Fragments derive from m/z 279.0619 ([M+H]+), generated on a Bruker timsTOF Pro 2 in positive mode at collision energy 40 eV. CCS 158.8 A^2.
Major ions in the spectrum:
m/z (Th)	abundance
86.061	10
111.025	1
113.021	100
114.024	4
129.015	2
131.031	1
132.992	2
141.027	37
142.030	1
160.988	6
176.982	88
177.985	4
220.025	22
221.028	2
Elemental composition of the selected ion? C10H13F2N2O3S+
Annotation, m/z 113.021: C6H3F2+
What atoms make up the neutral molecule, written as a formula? C10H12F2N2O3S
Best-matching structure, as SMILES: CC(=O)NCCNS(=O)(=O)c1ccc(F)c(F)c1
What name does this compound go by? N-[2-(3,4-difluorobenzenesulfonamido)ethyl]acetamide
